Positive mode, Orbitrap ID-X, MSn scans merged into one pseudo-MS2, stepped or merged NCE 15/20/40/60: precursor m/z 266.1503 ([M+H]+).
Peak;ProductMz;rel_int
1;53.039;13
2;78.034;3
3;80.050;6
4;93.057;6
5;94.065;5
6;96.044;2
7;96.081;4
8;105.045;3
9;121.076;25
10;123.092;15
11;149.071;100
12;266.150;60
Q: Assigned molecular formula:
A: C13H19N3O3
Q: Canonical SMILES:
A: Cc1ccc(NC(=O)NC2(CO)CCOC2)c(C)n1
